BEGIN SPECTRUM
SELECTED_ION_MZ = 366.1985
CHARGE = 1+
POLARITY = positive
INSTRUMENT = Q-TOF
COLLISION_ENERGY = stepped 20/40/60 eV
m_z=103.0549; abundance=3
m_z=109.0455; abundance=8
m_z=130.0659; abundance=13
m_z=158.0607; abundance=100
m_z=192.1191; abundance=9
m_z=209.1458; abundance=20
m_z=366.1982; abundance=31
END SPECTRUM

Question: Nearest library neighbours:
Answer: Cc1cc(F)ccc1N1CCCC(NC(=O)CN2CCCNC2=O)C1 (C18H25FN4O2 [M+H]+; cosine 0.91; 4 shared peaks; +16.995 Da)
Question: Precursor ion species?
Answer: [M+H]+
Question: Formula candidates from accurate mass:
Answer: C16H29ClF5N (+1.0 ppm), C11H27ClF3N7O (-1.5 ppm), C22H24FN3O (+2.4 ppm); 42 CHNOPSFCl formulas within 10 ppm
Question: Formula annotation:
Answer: C22H24FN3O
Question: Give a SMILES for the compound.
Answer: Cc1[nH]c2ccccc2c1C(=O)NC1CCN(Cc2ccccc2F)CC1
